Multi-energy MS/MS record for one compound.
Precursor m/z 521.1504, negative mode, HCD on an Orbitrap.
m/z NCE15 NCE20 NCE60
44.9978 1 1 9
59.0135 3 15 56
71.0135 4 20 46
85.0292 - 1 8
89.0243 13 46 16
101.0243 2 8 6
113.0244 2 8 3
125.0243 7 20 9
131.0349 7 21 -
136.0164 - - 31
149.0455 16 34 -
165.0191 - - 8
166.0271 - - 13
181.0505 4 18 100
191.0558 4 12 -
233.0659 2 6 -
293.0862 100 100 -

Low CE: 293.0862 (C11H17O9-) most intense. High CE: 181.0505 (C9H9O4-) most intense.
{"adduct": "[M+HCOO]-", "fragments": "293.0862 C11H17O9-, 191.0558 C7H11O6-, 181.0505 C9H9O4-, 166.0271 C8H6O4-, 149.0455 C5H9O5-, 136.0164 C7H4O3-, 131.0349 C5H7O4-, 125.0243 C6H5O3-", "formula": "C20H28O13", "name": "Primeverin", "smiles": "COC(=O)c1ccc(OC)cc1OC1OC(COC2OCC(O)C(O)C2O)C(O)C(O)C1O"}
